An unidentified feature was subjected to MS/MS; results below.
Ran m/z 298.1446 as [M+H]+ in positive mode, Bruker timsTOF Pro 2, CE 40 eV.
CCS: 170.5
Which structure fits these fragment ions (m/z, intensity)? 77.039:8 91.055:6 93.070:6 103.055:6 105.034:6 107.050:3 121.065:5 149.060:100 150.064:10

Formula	C18H19NO3
Smiles	c1ccc2c(c1)CC(CNCc1cccc3c1OCCO3)O2
